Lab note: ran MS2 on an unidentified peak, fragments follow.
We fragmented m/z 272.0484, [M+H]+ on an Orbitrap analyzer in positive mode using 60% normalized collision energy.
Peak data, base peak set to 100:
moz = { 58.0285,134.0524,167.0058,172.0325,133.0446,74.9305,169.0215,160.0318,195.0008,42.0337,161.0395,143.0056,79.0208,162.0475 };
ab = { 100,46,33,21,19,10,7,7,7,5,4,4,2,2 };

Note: [M+H]+ assumed; M = 272.0484 - 1.0073 = 271.0411 Da.
Mass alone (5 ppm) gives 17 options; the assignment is C12H11ClFNO3, error -0.1 ppm, RDBE 7.
Sub-formulas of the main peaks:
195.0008 C10H5ClFO+, loss of C2H7NO2
172.0325 C8H8ClFN+, loss of C4H4O3
169.0215 C9H7ClF+, loss of C3H5NO3
167.0058 C9H5ClF+, loss of C3H7NO3
134.0524 C9H7F+, loss of C3H5ClNO3
133.0446 C9H6F+, loss of C3H6ClNO3
58.0285 C2H4NO+, loss of C10H8ClFO2
What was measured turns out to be CN1C(=O)CC(C(=O)O)C1c1ccc(Cl)c(F)c1, i.e. C12H11ClFNO3.
